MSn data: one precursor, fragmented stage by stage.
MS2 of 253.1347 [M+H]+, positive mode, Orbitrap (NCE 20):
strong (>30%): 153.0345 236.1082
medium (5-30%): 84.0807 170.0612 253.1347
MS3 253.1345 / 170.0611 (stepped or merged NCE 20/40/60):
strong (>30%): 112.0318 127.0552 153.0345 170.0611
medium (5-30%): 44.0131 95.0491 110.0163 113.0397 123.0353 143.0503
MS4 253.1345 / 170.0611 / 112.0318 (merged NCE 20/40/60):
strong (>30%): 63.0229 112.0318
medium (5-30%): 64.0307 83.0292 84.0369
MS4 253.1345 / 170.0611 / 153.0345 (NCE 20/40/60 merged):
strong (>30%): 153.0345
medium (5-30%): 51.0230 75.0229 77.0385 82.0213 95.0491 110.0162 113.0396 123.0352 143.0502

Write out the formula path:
C13H18FN2O2+, minus C5H9N gives C8H9FNO2+, minus C2H4NO gives C6H5FO+
C13H18FN2O2+, minus C5H9N gives C8H9FNO2+, minus H3N gives C8H6FO2+
Proposed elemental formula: C13H17FN2O2. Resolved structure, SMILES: O=C(NCC1(CN)CC1)c1ccc(OC)c(F)c1.
